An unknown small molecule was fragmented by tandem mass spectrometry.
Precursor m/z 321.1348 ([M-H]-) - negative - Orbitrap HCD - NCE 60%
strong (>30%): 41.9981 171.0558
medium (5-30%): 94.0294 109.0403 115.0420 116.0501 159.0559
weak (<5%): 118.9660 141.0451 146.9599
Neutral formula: C18H18N4O2. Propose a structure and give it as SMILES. Cc1ccc(=O)n(CC2CN(C(=O)c3ccc4cc[nH]c4c3)C2)n1.
